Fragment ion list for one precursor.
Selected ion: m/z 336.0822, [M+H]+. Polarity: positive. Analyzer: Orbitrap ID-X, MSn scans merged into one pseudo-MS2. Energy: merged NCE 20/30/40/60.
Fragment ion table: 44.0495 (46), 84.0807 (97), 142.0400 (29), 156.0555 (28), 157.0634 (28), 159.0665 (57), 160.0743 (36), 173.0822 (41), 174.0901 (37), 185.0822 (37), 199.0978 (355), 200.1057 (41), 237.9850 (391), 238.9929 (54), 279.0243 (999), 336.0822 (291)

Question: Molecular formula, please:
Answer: C14H18BrN5
Question: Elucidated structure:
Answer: CN1CCN(c2ncnc3c2c(Br)cn3C2CC2)CC1
